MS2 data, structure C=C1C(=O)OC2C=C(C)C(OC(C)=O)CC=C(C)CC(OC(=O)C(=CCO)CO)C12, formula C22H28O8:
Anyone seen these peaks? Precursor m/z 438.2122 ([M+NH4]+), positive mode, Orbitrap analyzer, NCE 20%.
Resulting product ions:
m/z | intensity % | label
97.028 | 3 | C5H5O2+
143.085 | 3 | 
157.101 | 6 | 
181.101 | 2 | C14H13+
183.117 | 32 | C14H15+
185.133 | 3 | C14H17+
193.101 | 3 | C15H13+
201.127 | 5 | C14H17O+
211.112 | 54 | C15H15O+
229.122 | 100 | C15H17O2+
